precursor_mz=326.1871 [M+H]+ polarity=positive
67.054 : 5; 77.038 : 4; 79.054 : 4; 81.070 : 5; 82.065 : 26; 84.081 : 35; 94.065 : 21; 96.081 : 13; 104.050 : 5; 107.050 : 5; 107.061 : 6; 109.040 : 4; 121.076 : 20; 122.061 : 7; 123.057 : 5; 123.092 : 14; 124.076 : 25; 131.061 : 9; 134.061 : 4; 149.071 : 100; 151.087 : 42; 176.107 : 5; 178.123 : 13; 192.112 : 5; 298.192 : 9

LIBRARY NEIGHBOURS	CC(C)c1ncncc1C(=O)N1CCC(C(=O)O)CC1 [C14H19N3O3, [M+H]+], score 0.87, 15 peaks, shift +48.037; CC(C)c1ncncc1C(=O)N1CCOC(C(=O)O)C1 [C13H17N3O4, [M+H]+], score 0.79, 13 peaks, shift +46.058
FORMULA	C19H23N3O2
FRAGMENTS	151.087 C8H11N2O+, 149.071 C8H9N2O+, 94.065 C6H8N+, 84.081 C5H10N+, 82.065 C5H8N+
SMILES	CC(C)c1ncncc1C(=O)N1CCC(Oc2ccccc2)CC1
NAME	5-(4-phenoxypiperidine-1-carbonyl)-4-(propan-2-yl)pyrimidine
INSTRUMENT	Bruker timsTOF Pro 2
COLLISION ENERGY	40 eV
CCS	185.9
